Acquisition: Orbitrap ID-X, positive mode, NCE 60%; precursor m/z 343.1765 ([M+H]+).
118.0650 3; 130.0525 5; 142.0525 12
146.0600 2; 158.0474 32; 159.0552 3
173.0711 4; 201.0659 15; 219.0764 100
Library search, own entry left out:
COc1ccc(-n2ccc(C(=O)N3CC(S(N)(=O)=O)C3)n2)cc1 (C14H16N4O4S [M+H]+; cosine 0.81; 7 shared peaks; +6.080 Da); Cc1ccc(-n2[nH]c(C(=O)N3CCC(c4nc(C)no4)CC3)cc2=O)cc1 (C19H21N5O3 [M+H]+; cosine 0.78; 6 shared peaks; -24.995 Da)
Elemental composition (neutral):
C18H22N4O3
Key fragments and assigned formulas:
201.0659 C11H9N2O2+, 173.0711 C10H9N2O+, 158.0474 C9H6N2O+, 142.0525 C9H6N2+, 130.0525 C8H6N2+
Best-matching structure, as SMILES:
COc1ccc(-n2ccc(C(=O)NC3(C(N)=O)CCCCC3)n2)cc1
